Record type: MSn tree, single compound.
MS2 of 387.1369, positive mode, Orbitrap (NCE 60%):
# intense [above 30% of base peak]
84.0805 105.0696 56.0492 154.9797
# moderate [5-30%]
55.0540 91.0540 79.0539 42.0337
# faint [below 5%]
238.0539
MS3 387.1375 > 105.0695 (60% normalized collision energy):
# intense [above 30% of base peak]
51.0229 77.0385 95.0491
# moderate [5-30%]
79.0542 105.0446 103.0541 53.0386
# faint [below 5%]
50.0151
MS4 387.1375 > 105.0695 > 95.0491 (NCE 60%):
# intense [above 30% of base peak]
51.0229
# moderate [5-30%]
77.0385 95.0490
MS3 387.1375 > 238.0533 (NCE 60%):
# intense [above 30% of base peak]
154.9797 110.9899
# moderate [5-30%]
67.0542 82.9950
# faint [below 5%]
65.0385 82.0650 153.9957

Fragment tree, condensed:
C20H23N2O4S+ -(C12H14N2O4S)-> C8H9+
C20H23N2O4S+ -(C9H11NO)-> C11H12NO3S+
What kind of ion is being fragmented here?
[M+H]+
Suggest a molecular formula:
C20H22N2O4S
State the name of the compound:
5-{[1-(3-phenylpropanoyl)piperidin-4-yl]carbamoyl}thiophene-2-carboxylic acid
Structure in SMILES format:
O=C(O)c1ccc(C(=O)NC2CCN(C(=O)CCc3ccccc3)CC2)s1
